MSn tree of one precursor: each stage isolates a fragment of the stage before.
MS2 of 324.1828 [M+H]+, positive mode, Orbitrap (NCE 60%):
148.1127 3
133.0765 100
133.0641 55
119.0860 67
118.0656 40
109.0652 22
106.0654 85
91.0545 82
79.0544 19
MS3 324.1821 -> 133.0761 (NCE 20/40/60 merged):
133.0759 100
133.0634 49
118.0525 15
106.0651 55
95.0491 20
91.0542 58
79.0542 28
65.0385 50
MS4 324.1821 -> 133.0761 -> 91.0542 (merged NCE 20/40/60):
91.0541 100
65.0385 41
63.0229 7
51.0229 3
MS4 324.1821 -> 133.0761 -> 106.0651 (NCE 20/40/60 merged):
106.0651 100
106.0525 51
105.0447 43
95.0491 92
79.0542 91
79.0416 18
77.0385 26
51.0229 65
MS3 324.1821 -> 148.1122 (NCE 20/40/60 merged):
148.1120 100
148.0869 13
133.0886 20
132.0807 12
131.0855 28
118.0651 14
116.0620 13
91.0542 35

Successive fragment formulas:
C18H22N5O+ -(C8H8N4O)-> C10H14N+
FORMULA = C18H21N5O
SMILES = c1cc(-n2nnnc2NCC(O)c2cc(C)cc(C)c2)ccc1C
